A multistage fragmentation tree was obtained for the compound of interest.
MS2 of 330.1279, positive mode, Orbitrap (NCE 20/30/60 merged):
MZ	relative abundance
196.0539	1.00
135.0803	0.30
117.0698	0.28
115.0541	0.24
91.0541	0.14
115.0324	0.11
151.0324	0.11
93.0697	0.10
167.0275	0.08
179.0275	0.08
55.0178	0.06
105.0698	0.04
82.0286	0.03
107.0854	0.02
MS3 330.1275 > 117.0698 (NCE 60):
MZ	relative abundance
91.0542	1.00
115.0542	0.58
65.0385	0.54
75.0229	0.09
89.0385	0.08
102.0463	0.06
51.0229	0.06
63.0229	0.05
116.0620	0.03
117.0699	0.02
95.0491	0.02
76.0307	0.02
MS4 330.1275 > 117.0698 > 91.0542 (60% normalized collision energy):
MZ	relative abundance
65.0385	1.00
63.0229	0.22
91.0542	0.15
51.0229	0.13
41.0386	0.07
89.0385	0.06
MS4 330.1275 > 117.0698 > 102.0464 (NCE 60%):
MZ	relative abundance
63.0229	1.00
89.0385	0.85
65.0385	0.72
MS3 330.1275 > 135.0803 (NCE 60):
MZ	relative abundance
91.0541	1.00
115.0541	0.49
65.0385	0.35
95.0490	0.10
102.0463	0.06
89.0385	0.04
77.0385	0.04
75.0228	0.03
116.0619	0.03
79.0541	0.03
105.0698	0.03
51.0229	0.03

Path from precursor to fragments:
C17H20N3O2S+ -(C8H11N3O2S)-> C9H9+ -(C2H2)-> C7H7+
C17H20N3O2S+ -(C8H11N3O2S)-> C9H9+ -(CH3)-> C8H6+
C17H20N3O2S+ -(C8H9N3OS)-> C9H11O+
Ion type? [M+H]+. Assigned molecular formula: C17H19N3O2S. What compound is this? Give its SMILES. Cc1cn2c(=O)cc(CNC(CO)c3ccccc3C)nc2s1.
